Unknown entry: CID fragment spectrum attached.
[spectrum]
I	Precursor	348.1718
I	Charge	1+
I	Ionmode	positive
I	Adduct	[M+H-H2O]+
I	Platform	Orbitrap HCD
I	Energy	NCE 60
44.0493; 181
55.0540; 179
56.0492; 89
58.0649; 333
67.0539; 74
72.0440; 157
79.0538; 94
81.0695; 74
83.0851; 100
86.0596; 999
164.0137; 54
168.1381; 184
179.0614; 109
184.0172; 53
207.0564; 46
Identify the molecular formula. C18H24FN3O4. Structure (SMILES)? NC(=O)c1cc(NC(=O)N2CCOCC2C2CCCCC2O)ccc1F.
